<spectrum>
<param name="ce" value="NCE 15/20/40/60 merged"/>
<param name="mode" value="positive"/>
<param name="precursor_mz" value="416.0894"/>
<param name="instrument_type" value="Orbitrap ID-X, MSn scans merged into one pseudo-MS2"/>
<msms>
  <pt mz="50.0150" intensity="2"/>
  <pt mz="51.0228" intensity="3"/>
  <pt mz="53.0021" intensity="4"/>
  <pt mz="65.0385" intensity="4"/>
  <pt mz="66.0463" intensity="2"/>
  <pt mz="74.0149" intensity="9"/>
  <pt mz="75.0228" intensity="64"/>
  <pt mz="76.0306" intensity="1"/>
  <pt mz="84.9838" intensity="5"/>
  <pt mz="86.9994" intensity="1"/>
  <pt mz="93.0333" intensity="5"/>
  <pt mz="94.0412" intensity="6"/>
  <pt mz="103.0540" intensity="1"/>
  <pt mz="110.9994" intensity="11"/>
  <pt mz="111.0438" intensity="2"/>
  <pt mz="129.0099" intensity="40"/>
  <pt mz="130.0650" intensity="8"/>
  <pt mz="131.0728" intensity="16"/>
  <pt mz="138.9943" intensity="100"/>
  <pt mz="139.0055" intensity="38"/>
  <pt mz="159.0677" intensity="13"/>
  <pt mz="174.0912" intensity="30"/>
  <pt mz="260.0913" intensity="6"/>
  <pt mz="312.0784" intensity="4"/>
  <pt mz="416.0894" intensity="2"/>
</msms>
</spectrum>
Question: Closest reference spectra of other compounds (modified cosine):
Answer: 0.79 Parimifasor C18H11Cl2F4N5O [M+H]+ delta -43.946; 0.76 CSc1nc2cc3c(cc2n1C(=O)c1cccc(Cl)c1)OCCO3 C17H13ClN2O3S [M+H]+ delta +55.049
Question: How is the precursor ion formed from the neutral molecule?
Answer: [M+H]+
Question: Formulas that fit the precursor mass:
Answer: C13H19ClF5NO6 (0.0 ppm), C21H18ClNO6 (-0.3 ppm), C12H19F5NO7P (+0.5 ppm), C10H20Cl2N9O3P (+4.2 ppm); 113 CHNOPSFCl formulas within 5 ppm
Question: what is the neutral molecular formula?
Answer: C21H18ClNO6
Question: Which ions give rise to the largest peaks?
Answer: 174.0912 C11H12NO+; 159.0677 C10H9NO+; 138.9943 C7H4ClO+; 131.0728 C9H9N+; 130.0650 C9H8N+; 110.9994 C6H4Cl+; 75.0228 C6H3+; 74.0149 C6H2+
Question: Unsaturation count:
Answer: 13
Question: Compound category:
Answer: Organoheterocyclic compounds > Indoles and derivatives > Benzoylindoles
Question: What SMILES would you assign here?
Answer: COc1ccc2c(c1)c(CC(=O)OCC(=O)O)c(C)n2C(=O)c1ccc(Cl)cc1
Question: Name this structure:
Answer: acemetacin
